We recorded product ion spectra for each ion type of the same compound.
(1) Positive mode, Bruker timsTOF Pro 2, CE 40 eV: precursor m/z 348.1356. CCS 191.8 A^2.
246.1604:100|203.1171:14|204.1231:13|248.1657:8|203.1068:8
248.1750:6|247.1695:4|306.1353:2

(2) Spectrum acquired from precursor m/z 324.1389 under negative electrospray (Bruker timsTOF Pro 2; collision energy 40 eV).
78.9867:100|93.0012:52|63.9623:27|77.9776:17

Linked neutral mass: 325.1464 from 348.1356 as [M+Na]+, 325.1462 from 324.1389 as [M-H]-
1. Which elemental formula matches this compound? C15H23N3O3S
2. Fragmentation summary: from the [M+Na]+ precursor, 248.1750 C14H22N3O+; 247.1695 C14H21N3O+; 246.1604 C14H20N3O+; 203.1171 C12H15N2O+
3. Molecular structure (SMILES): CC1CCN(c2ccc(C(=O)NCCS(C)(=O)=O)cn2)CC1
